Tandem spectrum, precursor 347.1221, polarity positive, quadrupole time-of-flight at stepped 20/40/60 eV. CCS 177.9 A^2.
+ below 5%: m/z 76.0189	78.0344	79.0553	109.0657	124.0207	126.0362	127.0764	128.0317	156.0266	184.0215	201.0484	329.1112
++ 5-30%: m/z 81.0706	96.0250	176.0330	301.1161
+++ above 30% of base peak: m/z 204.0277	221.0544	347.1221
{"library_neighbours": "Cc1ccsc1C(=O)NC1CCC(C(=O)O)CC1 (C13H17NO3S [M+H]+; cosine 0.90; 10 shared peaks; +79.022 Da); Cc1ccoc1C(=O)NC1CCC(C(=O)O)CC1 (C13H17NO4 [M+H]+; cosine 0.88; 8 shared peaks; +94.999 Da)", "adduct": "[M+H]+", "candidate_formulas": "C8H17F3N8O2S (+0.3 ppm), C10H15FN8O5 (-0.3 ppm), C15H17F3N2O4 (+2.3 ppm), C21H15FN2O2 (+8.9 ppm); 89 CHNOPSFCl formulas within 10 ppm", "formula": "C15H17F3N2O4", "fragments": "221.0544 C8H8F3N2O2+, 204.0277 C8H5F3NO2+, 81.0706 C6H9+", "smiles": "O=C(NC1CCC(C(=O)O)CC1)c1cccnc1OCC(F)(F)F"}
